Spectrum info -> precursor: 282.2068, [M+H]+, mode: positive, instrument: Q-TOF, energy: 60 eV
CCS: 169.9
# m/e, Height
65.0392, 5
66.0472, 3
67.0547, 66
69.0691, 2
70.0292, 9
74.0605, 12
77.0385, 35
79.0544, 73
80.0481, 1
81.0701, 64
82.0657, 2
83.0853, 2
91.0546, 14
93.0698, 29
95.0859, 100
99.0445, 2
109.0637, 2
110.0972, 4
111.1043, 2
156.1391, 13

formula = C16H27NO3
smiles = O=C(CCC1(O)CCC1)N1CCOC2(CCCCC2)C1
name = 3-(1-hydroxycyclobutyl)-1-{1-oxa-4-azaspiro[5.5]undecan-4-yl}propan-1-one
